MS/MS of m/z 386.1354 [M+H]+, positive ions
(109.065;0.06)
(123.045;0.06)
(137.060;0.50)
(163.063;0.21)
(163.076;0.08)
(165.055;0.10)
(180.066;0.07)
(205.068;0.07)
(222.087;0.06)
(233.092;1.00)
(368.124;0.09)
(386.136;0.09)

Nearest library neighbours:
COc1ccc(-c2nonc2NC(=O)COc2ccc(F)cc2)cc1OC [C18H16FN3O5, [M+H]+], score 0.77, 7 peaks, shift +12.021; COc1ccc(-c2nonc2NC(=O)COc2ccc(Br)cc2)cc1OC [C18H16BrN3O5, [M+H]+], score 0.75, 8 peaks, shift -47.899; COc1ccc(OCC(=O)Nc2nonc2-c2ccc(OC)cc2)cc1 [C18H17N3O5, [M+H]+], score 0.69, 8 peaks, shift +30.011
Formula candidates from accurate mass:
C19H19N3O6 (+1.9 ppm), C21H24NO2PS (+4.1 ppm), C11H20FN5O9 (+9.4 ppm); 119 CHNOPSFCl formulas within 10 ppm
Formula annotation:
C19H19N3O6
PRECURSOR_FORMULA:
C19H20N3O6+
Which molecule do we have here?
N-[4-(3,4-dimethoxyphenyl)-1,2,5-oxadiazol-3-yl]-2-(4-methoxyphenoxy)acetamide
Please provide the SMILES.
COc1cc(-c2nonc2NC(=O)COc2ccc(OC)cc2)ccc1OC
Instrument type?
Bruker timsTOF Pro 2
Collision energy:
20 eV
Collision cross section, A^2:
190.0
